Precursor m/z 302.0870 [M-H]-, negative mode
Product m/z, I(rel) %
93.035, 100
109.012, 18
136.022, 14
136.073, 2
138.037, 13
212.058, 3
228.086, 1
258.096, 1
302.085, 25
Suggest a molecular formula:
C16H17NO3S
Does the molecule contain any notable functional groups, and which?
carboxylic acid; tertiary amine; benzene ring; thiophene
Identify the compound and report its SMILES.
O=C(O)c1ccccc1OCCN1CCc2sccc2C1
Instrument:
Bruker timsTOF Pro 2
CE:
stepped 20/40/60 eV
